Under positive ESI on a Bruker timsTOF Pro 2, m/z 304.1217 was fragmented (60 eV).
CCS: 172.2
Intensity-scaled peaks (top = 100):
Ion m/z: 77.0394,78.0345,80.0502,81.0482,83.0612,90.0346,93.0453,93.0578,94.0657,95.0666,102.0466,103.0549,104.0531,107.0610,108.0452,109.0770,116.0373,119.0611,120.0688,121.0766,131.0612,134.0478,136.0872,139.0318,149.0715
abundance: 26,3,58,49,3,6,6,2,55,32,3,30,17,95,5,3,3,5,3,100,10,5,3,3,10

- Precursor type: [M+H]+
- Identify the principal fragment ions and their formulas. 149.0715 C8H9N2O+; 131.0612 C8H7N2+; 121.0766 C7H9N2+; 107.0610 C6H7N2+; 103.0549 C8H7+; 94.0657 C6H8N+; 80.0502 C5H6N+; 77.0394 C6H5+
- What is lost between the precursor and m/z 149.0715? C8H10ClN
- Anything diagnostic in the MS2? 77.0394 = phenyl
- Provide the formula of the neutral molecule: C16H18ClN3O
- Give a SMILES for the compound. N(CCc1cccc(Cl)c1)C(=O)C1CC1c1cncn1C
